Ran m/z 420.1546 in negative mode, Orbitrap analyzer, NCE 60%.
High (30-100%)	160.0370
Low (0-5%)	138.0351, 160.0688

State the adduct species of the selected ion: [M-H]-. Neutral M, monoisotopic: 421.1613. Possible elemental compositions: C16H20FN9O4 (-0.8 ppm), C21H22F3N3O3 (+1.3 ppm), C21H25F2N3O2S (-4.0 ppm), C16H31ClF3N3S2 (+4.4 ppm); 77 CHNOPSFCl formulas within 5 ppm. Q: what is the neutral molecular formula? C21H22F3N3O3. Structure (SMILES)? CCOc1ccc(N2CC(CNC(=O)Nc3ccc(C(F)(F)F)cc3)CC2=O)cc1.
